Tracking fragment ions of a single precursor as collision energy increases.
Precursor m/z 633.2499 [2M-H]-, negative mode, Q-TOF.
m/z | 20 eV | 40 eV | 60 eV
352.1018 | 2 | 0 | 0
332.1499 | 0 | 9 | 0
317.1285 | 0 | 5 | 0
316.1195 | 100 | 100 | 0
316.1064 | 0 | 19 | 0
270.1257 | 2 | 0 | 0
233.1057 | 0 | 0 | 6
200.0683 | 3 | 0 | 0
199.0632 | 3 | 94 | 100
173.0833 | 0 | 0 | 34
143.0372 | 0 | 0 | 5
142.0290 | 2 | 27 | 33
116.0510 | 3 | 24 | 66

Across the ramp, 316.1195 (C18H14N5O-) is the base peak at the low end and 199.0632 (C10H7N4O-) at the high end.
FRAGMENTS: 316.1195 C18H14N5O-, 199.0632 C10H7N4O-, 173.0833 C9H9N4-, 142.0290 C9H4NO-, 116.0510 C8H6N-
FORMULA: C18H15N5O
NAME: 2-(4-cyanophenyl)-N-[3-(5-methyl-1H-1,2,4-triazol-3-yl)phenyl]acetamide
SMILES: Cc1nc(-c2cccc(NC(=O)Cc3ccc(C#N)cc3)c2)n[nH]1
